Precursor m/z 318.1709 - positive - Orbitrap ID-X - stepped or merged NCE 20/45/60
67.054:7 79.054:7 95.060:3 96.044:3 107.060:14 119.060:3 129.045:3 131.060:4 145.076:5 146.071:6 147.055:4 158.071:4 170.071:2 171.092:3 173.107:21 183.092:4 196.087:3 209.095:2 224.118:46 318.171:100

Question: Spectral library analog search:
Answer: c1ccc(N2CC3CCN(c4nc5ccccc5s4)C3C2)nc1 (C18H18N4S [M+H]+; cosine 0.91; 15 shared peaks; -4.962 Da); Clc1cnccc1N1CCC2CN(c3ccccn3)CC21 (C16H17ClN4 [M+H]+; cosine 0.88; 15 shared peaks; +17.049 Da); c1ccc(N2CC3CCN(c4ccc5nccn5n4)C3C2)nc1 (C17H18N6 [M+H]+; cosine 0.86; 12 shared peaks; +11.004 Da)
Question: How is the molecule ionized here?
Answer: [M+H]+
Question: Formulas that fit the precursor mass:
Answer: C19H19N5 (-1.3 ppm), C16H28FNS2 (-3.5 ppm), C12H25F2NO6 (-4.3 ppm); 14 CHNOPSFCl formulas within 5 ppm
Question: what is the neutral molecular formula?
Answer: C19H19N5
Question: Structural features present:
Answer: benzene ring; pyridine; pyrrolidine
Question: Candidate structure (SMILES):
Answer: c1(N2CC3CCN(c4cnc5ccccc5n4)C3C2)ccccn1
